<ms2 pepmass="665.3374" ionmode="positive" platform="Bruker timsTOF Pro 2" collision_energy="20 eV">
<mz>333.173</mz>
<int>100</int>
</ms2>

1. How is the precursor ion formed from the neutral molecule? [2M+H]+
2. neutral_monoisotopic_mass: 332.1649
3. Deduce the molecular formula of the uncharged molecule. C17H21FN4O2
